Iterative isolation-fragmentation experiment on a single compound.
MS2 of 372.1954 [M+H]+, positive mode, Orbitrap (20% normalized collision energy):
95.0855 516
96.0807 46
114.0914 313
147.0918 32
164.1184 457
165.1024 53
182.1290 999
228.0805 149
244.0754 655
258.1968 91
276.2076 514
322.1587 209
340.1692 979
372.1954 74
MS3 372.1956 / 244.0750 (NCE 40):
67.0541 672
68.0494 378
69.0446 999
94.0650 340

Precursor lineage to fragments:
C17H30N3O4S+, minus C8H16O gives C9H14N3O3S+
formula	C17H29N3O4S
smiles	COC1(CS(=O)(=O)NC2CC(Cn3cccn3)CC2O)CCCCC1
